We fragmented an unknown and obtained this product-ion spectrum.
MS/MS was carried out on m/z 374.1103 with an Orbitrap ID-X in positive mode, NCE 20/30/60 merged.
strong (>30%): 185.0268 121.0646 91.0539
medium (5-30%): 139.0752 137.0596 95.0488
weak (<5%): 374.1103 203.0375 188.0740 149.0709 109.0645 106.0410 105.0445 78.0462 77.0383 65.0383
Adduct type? [M+H]+
What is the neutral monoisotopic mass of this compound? 373.1018
Precursor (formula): C16H24NO5S2+
Interpreted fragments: 185.0268 C8H9O3S+, 121.0646 C8H9O+, 91.0539 C7H7+
Annotate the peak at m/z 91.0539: C7H7+
What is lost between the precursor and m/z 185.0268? C8H15NO2S
Identify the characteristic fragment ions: 77.0383 = phenyl
Identify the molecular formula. C16H23NO5S2
Hydrogen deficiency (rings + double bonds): 6
What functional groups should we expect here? methoxy; sulfonamide; benzene ring; piperidine
Translate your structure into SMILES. COc1ccc(S(=O)(=O)N2CCCC3(CCS(=O)(=O)C3)C2)c(C)c1
